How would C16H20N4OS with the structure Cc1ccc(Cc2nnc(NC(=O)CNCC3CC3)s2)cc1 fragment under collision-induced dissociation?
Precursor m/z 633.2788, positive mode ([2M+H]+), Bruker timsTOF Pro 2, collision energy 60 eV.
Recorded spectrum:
# m/z	INTENSITY
84.083	0.04
122.071	0.05
151.055	0.29
152.083	0.07
206.075	1.00
246.071	0.06
260.123	0.06
263.093	0.02
